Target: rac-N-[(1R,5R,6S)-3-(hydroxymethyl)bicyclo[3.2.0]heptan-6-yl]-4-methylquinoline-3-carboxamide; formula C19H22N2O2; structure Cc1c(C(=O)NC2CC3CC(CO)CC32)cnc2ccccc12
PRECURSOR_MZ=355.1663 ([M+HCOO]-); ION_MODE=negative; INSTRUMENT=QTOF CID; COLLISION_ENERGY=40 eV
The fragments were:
142.0663:100 166.0858:3 211.0877:34 309.1604:43
Collision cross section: 185.2
